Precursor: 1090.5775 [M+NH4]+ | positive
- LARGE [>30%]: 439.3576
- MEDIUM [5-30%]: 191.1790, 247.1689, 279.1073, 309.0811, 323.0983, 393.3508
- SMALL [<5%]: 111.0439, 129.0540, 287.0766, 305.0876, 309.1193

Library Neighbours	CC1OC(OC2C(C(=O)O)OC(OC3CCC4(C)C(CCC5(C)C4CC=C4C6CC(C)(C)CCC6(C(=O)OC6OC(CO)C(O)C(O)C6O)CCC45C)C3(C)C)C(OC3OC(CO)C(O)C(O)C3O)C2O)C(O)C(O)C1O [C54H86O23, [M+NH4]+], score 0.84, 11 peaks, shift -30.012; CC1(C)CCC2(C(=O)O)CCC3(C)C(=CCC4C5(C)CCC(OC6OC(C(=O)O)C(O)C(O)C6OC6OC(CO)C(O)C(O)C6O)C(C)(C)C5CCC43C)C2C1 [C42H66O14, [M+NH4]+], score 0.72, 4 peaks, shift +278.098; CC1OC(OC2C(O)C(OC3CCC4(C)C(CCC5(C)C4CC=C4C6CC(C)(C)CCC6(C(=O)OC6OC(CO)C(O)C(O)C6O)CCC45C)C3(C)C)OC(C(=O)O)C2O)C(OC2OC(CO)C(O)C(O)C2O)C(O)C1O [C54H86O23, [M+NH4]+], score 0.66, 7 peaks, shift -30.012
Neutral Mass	1072.5454
Formula	C53H84O22
Rdbe	12
Class	Prenol lipids / Terpene glycosides
Smiles	CC1OC(OC2C(O)COC(OC3C(OC4CCC5(C)C(CCC6(C)C5CC=C5C7CC(C)(C)CCC7(C(=O)OC7OC(CO)C(O)C(O)C7O)CCC56C)C4(C)C)OC(C(=O)O)C(O)C3O)C2O)C(O)C(O)C1O
Instrument	Orbitrap ID-X
Collision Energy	NCE 15
